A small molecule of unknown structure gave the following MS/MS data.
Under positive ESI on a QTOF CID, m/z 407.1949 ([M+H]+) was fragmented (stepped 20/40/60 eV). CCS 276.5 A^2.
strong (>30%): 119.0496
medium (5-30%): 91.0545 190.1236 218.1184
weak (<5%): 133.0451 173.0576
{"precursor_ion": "C22H26F3N2O2+", "fragments": "218.1184 C13H16NO2+, 119.0496 C8H7O+, 91.0545 C7H7+", "formula": "C22H25F3N2O2", "rdbe": "10", "smiles": "Cc1ccccc1C(=O)NC(C(=O)NC(C)c1cccc(C(F)(F)F)c1)C(C)C"}
